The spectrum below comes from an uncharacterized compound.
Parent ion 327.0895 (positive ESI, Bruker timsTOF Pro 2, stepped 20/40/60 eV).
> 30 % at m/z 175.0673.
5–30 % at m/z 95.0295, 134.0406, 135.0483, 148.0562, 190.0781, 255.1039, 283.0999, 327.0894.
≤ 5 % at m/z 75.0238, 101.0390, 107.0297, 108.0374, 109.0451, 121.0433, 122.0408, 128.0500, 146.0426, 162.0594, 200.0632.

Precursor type [M+H]+; M(neutral) = 327.0895 - 1.0073 = 326.0822 Da.
The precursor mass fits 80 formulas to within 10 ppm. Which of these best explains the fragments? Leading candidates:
C13H12F2N4O4 -1.3 ppm, 100%
C16H11FN4O3 +2.2 ppm, 100%
C14H13F3N4S +2.8 ppm, 97%
C14H16FN2O4P -2.9 ppm, 100%
Equal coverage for C16H11FN4O3 and C13H12F2N4O4 in the MS/MS; the formula we report is C16H11FN4O3 (+2.2 ppm, RDBE 13).
Fragments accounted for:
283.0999 C15H12FN4O+, loss of CO2
175.0673 C10H8FN2+, loss of C6H4N2O3
95.0295 C6H4F+, loss of C10H8N4O3
Give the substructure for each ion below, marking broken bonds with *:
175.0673 *Cc1ccn(-c2cccc(F)c2)n1
95.0295 *c1cccc(F)c1
These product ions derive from O=c1oc(-c2ccco2)nn1Cc1ccn(-c2cccc(F)c2)n1, molecular formula C16H11FN4O3.
